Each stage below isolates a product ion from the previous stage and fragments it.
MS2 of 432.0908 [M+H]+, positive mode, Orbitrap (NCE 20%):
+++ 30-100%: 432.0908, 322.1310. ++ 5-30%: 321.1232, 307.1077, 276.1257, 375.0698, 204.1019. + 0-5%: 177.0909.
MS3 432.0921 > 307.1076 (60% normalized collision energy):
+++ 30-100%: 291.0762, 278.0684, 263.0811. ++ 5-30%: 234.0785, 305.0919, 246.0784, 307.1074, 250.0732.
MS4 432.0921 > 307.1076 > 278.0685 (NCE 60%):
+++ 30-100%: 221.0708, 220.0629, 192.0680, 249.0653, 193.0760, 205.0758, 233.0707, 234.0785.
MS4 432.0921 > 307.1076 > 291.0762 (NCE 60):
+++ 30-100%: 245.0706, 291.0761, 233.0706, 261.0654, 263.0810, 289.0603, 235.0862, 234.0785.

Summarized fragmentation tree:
C20H23BrN3O3+ -(C2H8BrN)-> C18H15N2O3+ -(C2H5)-> C16H10N2O3+
C20H23BrN3O3+ -(C2H8BrN)-> C18H15N2O3+ -(CH4)-> C17H11N2O3+
Formula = C20H22BrN3O3
Smiles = CNC(=O)N1N=C(c2ccc(Br)cc2)c2cc(OC)c(OC)cc2CC1C
